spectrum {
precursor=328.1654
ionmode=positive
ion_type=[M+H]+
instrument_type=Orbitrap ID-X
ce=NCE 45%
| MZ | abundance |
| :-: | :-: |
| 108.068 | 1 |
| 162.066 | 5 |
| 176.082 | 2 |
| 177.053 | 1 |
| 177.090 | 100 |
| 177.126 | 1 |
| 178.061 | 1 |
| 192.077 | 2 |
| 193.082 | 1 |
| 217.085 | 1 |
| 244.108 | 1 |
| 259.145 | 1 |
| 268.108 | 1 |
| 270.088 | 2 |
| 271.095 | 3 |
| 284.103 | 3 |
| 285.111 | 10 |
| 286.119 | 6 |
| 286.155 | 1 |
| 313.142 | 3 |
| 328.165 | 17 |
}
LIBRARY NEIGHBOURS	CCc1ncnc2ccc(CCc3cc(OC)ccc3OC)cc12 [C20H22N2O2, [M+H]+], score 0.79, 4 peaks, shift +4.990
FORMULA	C18H21N3O3
PRECURSOR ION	C18H22N3O3+
SMILES	CCCOc1cccc(Oc2cc3c(cc2N)n(C)c(=O)n3C)c1
